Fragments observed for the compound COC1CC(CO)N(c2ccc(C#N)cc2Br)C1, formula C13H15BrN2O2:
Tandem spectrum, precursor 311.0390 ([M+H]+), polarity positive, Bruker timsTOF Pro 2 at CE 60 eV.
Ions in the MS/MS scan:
peak_mz      rel. int.    annotation
--------------------------------------
115.0419     22           C8H5N+
129.0443     7            C8H5N2+
142.0534     30           C9H6N2+
155.0621     100          C10H7N2+
179.9437     13           C7H3BrN+
181.0772     7            C12H9N2+
Collision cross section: 158.8
